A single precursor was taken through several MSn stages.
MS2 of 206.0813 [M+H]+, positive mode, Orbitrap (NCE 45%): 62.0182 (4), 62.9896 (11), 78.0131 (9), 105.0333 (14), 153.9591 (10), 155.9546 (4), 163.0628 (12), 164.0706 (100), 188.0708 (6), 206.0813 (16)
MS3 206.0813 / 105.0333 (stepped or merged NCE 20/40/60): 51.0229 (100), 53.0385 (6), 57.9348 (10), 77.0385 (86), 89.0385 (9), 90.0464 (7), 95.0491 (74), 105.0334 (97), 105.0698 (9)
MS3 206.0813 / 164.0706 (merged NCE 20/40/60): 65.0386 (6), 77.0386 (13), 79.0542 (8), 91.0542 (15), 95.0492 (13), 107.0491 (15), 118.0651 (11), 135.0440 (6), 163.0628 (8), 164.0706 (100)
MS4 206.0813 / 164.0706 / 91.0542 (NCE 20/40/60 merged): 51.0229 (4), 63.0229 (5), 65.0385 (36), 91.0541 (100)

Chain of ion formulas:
C11H12NO3+, minus C4H7NO2 gives C7H5O+
C11H12NO3+, minus C2H2O gives C9H10NO2+, minus C2H3NO2 gives C7H7+
- Elemental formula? C11H11NO3
- Translate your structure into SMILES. CN1C(=O)CCc2ccc(C(=O)O)cc21
